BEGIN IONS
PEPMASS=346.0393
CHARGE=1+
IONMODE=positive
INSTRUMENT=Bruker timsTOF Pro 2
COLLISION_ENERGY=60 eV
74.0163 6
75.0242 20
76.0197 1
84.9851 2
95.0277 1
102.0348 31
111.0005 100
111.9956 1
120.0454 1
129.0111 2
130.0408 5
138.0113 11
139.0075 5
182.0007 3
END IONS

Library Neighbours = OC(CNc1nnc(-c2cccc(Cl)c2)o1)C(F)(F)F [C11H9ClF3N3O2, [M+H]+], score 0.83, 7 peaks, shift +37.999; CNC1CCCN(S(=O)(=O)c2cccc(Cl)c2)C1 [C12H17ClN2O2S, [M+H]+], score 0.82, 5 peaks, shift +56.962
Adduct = [M+H]+
Formula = C16H9ClFN3O3
Groups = benzene ring; aryl fluoride; aryl chloride
Smiles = O=c1oc2cc(Cl)ccc2n1Cc1nc(-c2ccc(F)cc2)no1
